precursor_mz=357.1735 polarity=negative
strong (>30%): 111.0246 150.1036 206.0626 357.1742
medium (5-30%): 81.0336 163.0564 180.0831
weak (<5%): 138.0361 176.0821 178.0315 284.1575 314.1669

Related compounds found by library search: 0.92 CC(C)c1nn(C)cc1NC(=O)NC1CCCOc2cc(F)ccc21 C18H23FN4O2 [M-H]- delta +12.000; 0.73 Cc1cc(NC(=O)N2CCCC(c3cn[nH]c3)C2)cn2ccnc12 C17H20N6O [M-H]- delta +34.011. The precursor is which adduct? [M-H]-. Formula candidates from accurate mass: C19H23FN4O2 (+0.8 ppm), C10H26N6O8 (-1.2 ppm), C11H22N10O4 (-4.9 ppm); 57 CHNOPSFCl formulas within 10 ppm. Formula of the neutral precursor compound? C19H23FN4O2. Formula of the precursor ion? C19H22FN4O2-. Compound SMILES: CC(C1CC1)n1cc(NC(=O)NC2CCCOc3cc(F)ccc32)cn1. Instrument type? Bruker timsTOF Pro 2. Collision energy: 20 eV. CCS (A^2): 195.9.
